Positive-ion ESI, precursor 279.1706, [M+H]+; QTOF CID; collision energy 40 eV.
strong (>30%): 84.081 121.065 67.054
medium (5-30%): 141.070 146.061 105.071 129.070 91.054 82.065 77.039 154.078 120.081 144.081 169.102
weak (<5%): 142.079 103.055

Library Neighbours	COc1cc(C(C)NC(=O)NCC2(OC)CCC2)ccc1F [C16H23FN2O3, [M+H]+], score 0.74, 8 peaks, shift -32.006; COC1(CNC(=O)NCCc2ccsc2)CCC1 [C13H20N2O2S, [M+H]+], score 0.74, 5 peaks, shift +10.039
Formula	C15H22N2O3
Fragments	121.065 C8H9O+; 84.081 C5H10N+; 67.054 C5H7+
Diagnostic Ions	91.054 = benzyl/tropylium, 77.039 = phenyl
Groups	alcohol, methoxy, urea, benzene ring
Smiles	COC1(CNC(=O)NCc2cccc(CO)c2)CCC1
